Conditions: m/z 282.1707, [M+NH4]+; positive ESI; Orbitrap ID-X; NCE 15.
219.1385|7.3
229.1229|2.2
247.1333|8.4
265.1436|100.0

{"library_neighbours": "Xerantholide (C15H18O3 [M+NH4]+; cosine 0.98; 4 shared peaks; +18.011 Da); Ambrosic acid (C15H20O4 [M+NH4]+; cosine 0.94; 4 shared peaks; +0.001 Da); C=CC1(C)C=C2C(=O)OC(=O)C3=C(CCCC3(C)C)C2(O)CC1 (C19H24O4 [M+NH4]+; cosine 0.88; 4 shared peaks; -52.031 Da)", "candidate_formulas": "C8H20N6O2S (+0.1 ppm), C8H17F5N4 (-1.8 ppm), C15H20O4 (+2.7 ppm), C13H22F2OS (+3.5 ppm), C13H25FS2 (-4.9 ppm); 7 CHNOPSFCl formulas within 5 ppm", "formula": "C15H20O4", "precursor_ion": "C15H24NO4+", "neutral_losses": "H3N (ammonia from the adduct) to 265.1436", "smiles": "C=C1C(=O)OCC1CC=C(C)CC1CC(C)C(=O)O1", "name": "(4R)-3-methylidene-4-[(E)-3-methyl-4-(4-methyl-5-oxooxolan-2-yl)but-2-enyl]oxolan-2-one"}
